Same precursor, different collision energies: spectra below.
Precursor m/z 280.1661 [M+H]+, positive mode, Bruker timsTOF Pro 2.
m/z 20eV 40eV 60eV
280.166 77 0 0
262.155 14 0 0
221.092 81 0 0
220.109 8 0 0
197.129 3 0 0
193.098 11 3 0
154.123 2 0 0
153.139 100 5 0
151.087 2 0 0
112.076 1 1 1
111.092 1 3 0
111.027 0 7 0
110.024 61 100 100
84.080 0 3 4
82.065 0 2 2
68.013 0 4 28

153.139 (C9H17N2+) rules the low-energy spectrum, and 110.024 (C5H4NO2+) rules the high-energy one.
1. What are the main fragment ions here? 262.155 C14H20N3O2+, 221.092 C11H13N2O3+, 193.098 C10H13N2O2+, 153.139 C9H17N2+, 110.024 C5H4NO2+, 68.013 C3H2NO+
2. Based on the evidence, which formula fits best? C14H21N3O3
3. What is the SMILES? CCCNC(=O)C1CCCN(C(=O)c2ncoc2C)C1
